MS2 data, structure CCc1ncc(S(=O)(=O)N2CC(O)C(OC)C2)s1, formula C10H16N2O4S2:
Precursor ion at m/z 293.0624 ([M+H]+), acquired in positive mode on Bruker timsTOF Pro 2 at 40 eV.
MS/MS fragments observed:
# > 30 %
112.022, 113.030, 114.037
# 5–30 %
99.014, 175.984
# ≤ 5 %
86.006, 116.071, 178.000, 205.011, 235.022, 293.062
CCS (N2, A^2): 163.2
